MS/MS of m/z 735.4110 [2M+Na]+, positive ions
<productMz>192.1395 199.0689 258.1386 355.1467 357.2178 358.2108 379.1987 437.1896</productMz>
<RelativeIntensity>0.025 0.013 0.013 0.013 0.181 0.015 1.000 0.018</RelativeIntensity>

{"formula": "C21H28N2O3", "rdbe": "9", "smiles": "C(C)c1onc(CC)c1CC(=O)N1CCCC1Cc1ccccc1OC", "instrument": "Bruker timsTOF Pro 2", "collision_energy": "stepped 20/40/60 eV", "ccs": "254.5"}
